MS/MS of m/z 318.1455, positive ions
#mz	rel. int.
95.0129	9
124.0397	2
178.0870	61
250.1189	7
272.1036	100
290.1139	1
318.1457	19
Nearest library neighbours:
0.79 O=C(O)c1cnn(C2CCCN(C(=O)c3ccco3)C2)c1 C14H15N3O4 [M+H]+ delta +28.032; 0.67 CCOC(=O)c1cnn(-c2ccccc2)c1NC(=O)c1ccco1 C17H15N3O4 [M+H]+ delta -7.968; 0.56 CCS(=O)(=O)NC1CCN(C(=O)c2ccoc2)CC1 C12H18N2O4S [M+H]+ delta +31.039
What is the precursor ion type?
[M+H]+
Enter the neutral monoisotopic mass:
317.1376
Formula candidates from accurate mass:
C9H25ClN5O3P (-0.4 ppm), C16H19N3O4 (+2.1 ppm), C11H20ClN7O2 (+4.8 ppm), C11H25FNO6P (-6.7 ppm), C9H16FN9O3 (+7.0 ppm); 41 CHNOPSFCl formulas within 10 ppm
What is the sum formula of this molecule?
C16H19N3O4
Groups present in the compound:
ester, amide, piperidine, furan, pyrazole
Structure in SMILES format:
CCOC(=O)c1cnn(C2CCCN(C(=O)c3ccco3)C2)c1
Instrument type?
Bruker timsTOF Pro 2
Energy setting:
20 eV
Collision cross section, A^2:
174.9
